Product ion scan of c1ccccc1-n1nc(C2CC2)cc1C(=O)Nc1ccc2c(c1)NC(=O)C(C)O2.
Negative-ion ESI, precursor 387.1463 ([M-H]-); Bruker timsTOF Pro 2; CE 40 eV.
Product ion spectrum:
m/z (Th)|Int.|annotation
387.1465|57|C22H19N4O3-
369.1346|6|C22H17N4O2-
359.1519|100|C21H19N4O2-
359.1149|33|C20H15N4O3-
345.1345|5|C20H17N4O2-
343.1209|36|C20H15N4O2-
333.1355|49|C19H17N4O2-
317.1165|24|
316.1456|18|C20H18N3O-
315.1365|6|
300.1145|7|C19H14N3O-
293.1040|6|C16H13N4O2-
290.1295|8|C18H16N3O-
203.0455|13|C10H7N2O3-
183.0928|78|C12H11N2-
175.0518|19|C9H7N2O2-
149.0346|6|C7H5N2O2-
116.0507|7|C8H6N-
92.0510|7|C6H6N-
90.0354|7|C6H4N-
CCS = 200.7
